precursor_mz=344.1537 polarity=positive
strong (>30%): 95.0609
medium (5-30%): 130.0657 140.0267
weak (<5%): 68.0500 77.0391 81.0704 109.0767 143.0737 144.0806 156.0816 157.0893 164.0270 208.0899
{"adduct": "[M+H]+", "candidate_formulas": "C16H23ClFN3O2 (+0.4 ppm), C19H22ClN3O (+3.7 ppm), C11H26ClN5O3S (+5.6 ppm), C17H26FNOS2 (+7.1 ppm); 47 CHNOPSFCl formulas within 10 ppm", "formula": "C19H22ClN3O", "smiles": "Cn1cc(CCC(=O)N2CC3(CCCC3)c3cccc(Cl)c32)cn1", "instrument": "Bruker timsTOF Pro 2", "collision_energy": "60 eV", "ccs": "186.4"}
